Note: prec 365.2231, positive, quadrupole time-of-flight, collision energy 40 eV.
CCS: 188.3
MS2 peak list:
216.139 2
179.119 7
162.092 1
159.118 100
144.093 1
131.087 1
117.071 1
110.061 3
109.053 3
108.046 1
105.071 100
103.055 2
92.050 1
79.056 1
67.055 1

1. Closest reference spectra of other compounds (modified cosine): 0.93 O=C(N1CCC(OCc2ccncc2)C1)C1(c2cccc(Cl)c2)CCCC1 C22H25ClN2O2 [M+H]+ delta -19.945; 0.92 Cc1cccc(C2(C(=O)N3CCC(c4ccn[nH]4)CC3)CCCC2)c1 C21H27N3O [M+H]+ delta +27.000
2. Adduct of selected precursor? [M+H]+
3. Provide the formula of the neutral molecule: C23H28N2O2
4. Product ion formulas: 179.119 C10H15N2O+, 159.118 C12H15+, 105.071 C8H9+
5. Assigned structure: Cc1cccc(C2(C(=O)N3CCC(OCc4ccncc4)C3)CCCC2)c1
6. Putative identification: 4-[({1-[1-(3-methylphenyl)cyclopentanecarbonyl]pyrrolidin-3-yl}oxy)methyl]pyridine
